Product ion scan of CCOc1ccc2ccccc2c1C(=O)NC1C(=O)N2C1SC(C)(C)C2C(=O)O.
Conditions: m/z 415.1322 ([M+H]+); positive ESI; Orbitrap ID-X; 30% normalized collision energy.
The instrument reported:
strong (>30%): 199.0752
medium (5-30%): 158.9762 171.0441 181.0647 256.0965
weak (<5%): 69.0446
